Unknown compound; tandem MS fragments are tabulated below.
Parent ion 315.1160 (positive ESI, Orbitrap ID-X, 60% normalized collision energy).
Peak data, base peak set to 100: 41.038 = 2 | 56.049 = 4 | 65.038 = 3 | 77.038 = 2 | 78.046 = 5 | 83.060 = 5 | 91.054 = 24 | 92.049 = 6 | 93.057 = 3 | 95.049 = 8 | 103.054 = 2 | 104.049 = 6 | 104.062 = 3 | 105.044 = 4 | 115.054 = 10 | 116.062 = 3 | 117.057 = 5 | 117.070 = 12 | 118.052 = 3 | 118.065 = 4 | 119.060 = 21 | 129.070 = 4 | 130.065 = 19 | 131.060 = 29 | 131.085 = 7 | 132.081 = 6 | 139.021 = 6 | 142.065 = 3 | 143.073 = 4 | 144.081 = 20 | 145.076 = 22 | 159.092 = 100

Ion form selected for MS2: [M+H]+
Give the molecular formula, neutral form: C17H18N2O2S
Assigned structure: Cc1ccc(S(=O)(=O)NN=C(c2ccccc2)C2CC2)cc1
